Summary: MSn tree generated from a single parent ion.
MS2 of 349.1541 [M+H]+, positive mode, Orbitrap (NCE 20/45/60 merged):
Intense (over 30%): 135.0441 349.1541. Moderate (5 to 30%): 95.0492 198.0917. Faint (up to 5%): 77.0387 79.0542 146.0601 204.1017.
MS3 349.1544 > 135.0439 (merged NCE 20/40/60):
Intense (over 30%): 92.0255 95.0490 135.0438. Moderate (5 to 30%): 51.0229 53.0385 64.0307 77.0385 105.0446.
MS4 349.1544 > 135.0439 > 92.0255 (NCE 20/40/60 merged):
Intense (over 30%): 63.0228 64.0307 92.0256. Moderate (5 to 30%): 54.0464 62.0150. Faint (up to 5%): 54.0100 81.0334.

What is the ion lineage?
C21H21N2O3+ -(C13H14N2O)-> C8H7O2+ -(C2H3O)-> C6H4O+
Proposed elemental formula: C21H20N2O3. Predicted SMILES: COc1ccccc1C(=O)N1CCC(Oc2cccc3cccnc23)C1.
